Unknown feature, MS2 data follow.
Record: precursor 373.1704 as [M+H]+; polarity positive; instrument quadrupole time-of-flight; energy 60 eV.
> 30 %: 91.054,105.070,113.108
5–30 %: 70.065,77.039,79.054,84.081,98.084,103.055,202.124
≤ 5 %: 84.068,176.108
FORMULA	C19H24N4O2S
NAME	2-[4-(3-phenylpropanoyl)piperazin-1-yl]-N-(1,3-thiazol-2-yl)propanamide
SMILES	CC(C(=O)Nc1nccs1)N1CCN(C(=O)CCc2ccccc2)CC1
